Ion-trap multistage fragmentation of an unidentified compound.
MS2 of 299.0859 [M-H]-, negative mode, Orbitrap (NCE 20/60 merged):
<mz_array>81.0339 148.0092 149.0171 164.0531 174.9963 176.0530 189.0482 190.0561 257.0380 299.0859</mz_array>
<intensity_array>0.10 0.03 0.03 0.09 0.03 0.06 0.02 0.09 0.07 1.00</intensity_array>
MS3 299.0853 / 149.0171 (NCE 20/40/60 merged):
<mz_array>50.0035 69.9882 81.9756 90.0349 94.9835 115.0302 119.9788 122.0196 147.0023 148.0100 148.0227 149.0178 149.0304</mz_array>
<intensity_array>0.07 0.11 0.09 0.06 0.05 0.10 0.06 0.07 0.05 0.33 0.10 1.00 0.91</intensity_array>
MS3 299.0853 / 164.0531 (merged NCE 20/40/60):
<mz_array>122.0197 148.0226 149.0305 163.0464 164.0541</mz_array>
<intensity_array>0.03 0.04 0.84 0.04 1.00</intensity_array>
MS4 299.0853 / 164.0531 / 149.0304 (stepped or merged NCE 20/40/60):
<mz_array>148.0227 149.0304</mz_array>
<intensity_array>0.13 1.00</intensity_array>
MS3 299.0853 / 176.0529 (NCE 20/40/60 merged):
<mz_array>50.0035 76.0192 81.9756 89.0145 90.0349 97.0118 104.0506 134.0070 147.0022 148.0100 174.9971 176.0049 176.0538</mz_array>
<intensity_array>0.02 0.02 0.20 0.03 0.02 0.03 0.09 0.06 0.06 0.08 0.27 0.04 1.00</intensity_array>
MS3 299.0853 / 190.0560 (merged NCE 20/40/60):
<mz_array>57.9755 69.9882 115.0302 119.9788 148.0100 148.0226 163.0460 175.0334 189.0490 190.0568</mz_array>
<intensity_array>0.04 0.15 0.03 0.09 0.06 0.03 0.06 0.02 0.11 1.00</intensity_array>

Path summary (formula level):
C16H15N2O2S-, minus C9H10O2 gives C7H5N2S-
C16H15N2O2S-, minus C7H5NO2 gives C9H10NS-, minus CH3 gives C8H7NS-
C16H15N2O2S-, minus C6H5NO2 gives C10H10NS-
C16H15N2O2S-, minus C6H5O2 gives C10H10N2S-
1. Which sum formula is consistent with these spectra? C16H16N2O2S
2. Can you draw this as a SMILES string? Cc1ccc(C(=O)Nc2sc3c(c2C#N)CCC(C)C3)o1
